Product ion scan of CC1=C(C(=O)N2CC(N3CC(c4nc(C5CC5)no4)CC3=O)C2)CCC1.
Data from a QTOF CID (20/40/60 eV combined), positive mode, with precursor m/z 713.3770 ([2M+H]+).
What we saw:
productMz: [109.065, 140.070, 250.119, 251.116, 357.193]
h: [10, 6, 56, 3, 100]
ion: ["C7H9O+", null, null, null, "C19H25N4O3+"]
Ion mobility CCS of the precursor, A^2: 274.5
